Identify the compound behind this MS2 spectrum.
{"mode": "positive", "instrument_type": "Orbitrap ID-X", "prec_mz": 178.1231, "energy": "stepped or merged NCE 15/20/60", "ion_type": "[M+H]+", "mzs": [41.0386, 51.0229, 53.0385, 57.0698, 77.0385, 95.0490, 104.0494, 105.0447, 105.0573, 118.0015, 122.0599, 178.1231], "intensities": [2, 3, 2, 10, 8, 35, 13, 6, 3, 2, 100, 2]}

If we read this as [M+H]+, the neutral should be 178.1231 - 1.0073 = 177.1158 Da.
At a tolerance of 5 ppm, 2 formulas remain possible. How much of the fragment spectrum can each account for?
C11H15NO +2.6 ppm, 96%
C8H16FNO2 -3.9 ppm, 6%
Going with C11H15NO here - most fragments fit it, +2.6 ppm off, RDBE 5.
Fragment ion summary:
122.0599 C7H8NO+, loss of butene (C4H8)
104.0494 C7H6N+, loss of C4H10O
77.0385 C6H5+, loss of C5H11NO; phenyl
57.0698 C4H9+, loss of C7H7NO; butyl cation
Q: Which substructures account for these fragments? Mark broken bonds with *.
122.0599 *[N+]([O-])=Cc1ccccc1
104.0494 *[N+](*)=Cc1ccccc1
77.0385 *c1ccccc1
57.0698 *C(C)(C)C
Predicted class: Benzene and substituted derivatives
Top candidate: n-tert-butyl-alpha-phenylnitrone, C11H15NO, SMILES CC(C)(C)[N+]([O-])=Cc1ccccc1
